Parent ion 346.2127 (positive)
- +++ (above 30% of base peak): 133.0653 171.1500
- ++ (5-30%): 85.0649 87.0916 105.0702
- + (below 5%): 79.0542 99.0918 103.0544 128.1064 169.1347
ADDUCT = [M+H]+
CANDIDATE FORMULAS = C19H27N3O3 (+0.5 ppm), C17H32NO4P (-4.3 ppm), C17H26F3N3O (+7.6 ppm); 27 CHNOPSFCl formulas within 10 ppm
FORMULA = C19H27N3O3
FRAGMENTS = 171.1500 C9H19N2O+; 133.0653 C9H9O+; 105.0702 C8H9+; 87.0916 C4H11N2+; 85.0649 C5H9O+
GROUPS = tertiary amine, urea, benzene ring, piperazine
SMILES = N1(CC2CCCO2)CCN(C(=O)NC2CCOc3ccccc32)CC1
INSTRUMENT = Bruker timsTOF Pro 2
COLLISION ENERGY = 40 eV
CCS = 188.3
